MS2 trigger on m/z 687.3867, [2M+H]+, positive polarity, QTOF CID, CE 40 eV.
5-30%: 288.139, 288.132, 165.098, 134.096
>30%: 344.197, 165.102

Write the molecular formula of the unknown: C19H25N3O3
Key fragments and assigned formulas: 344.197 C19H26N3O3+, 288.132 C15H18N3O3+, 165.102 C9H13N2O+, 134.096 C9H12N+
RDBE: 9
2D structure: Cc1nn(C(C)(C)C)cc1C(=O)N(Cc1ccccc1)C(C)C(=O)O
What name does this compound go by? 2-[N-benzyl-1-(1-tert-butyl-3-methyl-1H-pyrazol-4-yl)formamido]propanoic acid
